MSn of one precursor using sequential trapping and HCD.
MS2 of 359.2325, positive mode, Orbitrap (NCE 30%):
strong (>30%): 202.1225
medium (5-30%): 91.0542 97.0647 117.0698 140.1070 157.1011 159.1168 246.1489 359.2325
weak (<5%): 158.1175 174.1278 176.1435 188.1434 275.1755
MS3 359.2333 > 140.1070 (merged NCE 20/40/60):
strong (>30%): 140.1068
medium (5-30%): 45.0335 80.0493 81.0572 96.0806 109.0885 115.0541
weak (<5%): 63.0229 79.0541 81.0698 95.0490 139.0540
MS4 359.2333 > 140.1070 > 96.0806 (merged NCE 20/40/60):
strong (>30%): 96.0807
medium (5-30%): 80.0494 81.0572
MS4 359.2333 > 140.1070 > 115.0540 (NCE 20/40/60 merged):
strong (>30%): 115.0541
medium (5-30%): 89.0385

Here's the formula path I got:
C21H31N2O3+ -(C13H17NO2)-> C8H14NO+ -(C2H4O)-> C6H10N+
State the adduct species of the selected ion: [M+H]+. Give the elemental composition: C21H30N2O3. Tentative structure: O=C(N1CCC(Cc2ccccc2)CC1)N1CCOC2(CCCOC2)C1.
